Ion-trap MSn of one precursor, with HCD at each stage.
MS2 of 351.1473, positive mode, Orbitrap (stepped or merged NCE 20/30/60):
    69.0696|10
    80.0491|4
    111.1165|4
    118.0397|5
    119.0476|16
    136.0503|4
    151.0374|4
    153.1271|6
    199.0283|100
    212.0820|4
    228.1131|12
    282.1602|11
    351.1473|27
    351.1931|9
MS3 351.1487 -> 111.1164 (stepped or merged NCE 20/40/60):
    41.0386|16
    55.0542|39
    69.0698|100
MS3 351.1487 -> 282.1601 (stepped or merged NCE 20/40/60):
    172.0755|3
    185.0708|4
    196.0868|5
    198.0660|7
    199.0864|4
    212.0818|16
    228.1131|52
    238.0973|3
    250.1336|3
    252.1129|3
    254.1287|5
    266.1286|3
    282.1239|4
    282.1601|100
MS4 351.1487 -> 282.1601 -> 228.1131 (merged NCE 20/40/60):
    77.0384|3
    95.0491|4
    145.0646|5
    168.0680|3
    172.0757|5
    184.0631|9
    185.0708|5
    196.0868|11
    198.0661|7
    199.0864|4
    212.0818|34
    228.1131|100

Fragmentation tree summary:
C16H23N4O3S+ -(C8H8N4O3S)-> C8H15+
Which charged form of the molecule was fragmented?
[M+H]+
Identify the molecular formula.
C16H22N4O3S
Give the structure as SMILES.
CC1(C)CCCCC1CC(=O)NS(=O)(=O)c1ccc2n[nH]nc2c1
